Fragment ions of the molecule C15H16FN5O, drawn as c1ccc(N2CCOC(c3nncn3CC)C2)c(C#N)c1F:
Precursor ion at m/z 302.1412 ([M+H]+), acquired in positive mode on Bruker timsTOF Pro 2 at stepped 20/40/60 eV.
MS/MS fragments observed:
302.142:100 <C15H17FN5O+>
163.067:40 <C9H8FN2+>
191.062:37 <C10H8FN2O+>
149.051:20 <C8H6FN2+>
122.040:8 <C7H5FN+>
150.066:8 <C7H8N3O+>
98.071:7 <C4H8N3+>
146.041:6 <C9H5FN+>
